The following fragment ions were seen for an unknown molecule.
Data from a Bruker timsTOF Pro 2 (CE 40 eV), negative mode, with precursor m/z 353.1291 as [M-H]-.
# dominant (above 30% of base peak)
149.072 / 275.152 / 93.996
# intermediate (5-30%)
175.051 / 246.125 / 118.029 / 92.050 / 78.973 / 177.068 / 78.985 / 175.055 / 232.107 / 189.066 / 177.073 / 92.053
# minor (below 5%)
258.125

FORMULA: C15H22N4O4S
SMILES: CNC(=O)c1cccc(NC(=O)CN2CCN(S(C)(=O)=O)CC2)c1
